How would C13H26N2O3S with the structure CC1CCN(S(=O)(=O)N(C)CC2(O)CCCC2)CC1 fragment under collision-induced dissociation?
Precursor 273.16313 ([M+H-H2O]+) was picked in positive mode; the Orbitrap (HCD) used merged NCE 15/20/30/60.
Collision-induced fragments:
strong (>30%): 81.06970 [C6H9+] 98.09632 [C6H12N+] 157.01088 194.99029 273.16356 [C13H25N2O2S+]
medium (5-30%): 55.05406 [C4H7+] 56.04936 [C3H6N+] 79.05402 [C6H7+] 110.09627 [C7H12N+] 166.99542 205.10056 [C8H17N2O2S+] 213.00095
